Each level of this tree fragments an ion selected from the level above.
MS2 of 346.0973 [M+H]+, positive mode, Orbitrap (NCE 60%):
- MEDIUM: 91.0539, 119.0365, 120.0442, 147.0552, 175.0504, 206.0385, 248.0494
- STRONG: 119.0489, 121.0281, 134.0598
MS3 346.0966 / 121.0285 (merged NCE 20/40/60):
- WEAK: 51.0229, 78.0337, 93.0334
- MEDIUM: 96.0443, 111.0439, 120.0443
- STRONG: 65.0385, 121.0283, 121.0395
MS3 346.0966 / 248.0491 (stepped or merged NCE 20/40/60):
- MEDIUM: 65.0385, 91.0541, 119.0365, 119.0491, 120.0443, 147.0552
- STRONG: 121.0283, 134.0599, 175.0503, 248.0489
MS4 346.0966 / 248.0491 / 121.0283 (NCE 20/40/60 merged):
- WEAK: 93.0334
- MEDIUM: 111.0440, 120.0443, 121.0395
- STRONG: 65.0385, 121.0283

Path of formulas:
C15H16N5O3S+, minus C4H6N2O gives C11H10N3O2S+
Q: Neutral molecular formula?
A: C15H15N5O3S
Q: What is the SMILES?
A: Cc1cc(NC(=O)CSc2nnc(-c3ccc(O)cc3)n2C)no1
